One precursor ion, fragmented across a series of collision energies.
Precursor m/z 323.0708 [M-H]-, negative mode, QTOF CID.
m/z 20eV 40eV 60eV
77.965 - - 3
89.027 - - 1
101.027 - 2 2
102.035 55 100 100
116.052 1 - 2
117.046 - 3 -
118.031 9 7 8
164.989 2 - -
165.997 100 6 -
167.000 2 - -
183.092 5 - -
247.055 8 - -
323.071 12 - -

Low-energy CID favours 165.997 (C7H4NO2S-), whereas high-energy CID favours 102.035 (C7H4N-).
fragments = 165.997 C7H4NO2S-, 102.035 C7H4N-
formula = C14H16N2O5S
smiles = COCC1(C(=O)O)CCCN1S(=O)(=O)c1ccccc1C#N
name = 1-(2-cyanobenzenesulfonyl)-2-(methoxymethyl)pyrrolidine-2-carboxylic acid
